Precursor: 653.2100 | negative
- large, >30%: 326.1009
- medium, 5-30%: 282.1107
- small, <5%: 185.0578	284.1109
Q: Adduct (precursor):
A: [2M-H]-
Q: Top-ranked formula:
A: C16H16F3NO3
Q: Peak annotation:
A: 326.1009 C16H15F3NO3-, 282.1107 C15H15F3NO-
Q: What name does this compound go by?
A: 1-{2-[4-(trifluoromethyl)phenyl]cyclopropanecarbonyl}pyrrolidine-3-carboxylic acid
Q: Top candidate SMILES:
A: O=C(O)C1CCN(C(=O)C2CC2c2ccc(C(F)(F)F)cc2)C1
Q: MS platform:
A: Bruker timsTOF Pro 2
Q: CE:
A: 40 eV
Q: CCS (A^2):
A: 241.5
